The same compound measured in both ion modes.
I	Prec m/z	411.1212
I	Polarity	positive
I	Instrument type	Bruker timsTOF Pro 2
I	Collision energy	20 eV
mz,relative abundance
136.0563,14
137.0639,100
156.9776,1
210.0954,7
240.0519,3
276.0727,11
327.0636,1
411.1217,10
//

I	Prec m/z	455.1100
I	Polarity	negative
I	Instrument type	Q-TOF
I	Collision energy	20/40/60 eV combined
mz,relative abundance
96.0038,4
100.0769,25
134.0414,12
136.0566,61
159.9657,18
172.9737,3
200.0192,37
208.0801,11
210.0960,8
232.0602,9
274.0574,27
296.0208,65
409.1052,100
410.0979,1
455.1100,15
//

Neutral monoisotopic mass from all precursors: 410.1139 from 411.1212 as [M+H]+, 410.1118 from 455.1100 as [M+HCOO]-.
FORMULA: C19H23FN2O3S2
FRAGMENTS: from the [M+HCOO]- precursor, 409.1052 C19H22FN2O3S2-; 274.0574 C11H16NO3S2-; 200.0192 C8H7FNO2S-; 136.0566 C8H7FN-; 100.0769 C5H10NO-
SMILES: c1c(F)ccc2c1CCN2S(=O)(=O)c1ccc(CCNC(=O)C(C)(C)C)s1
NAME: N-(2-{5-[(5-fluoro-2,3-dihydro-1H-indol-1-yl)sulfonyl]thiophen-2-yl}ethyl)-2,2-dimethylpropanamide
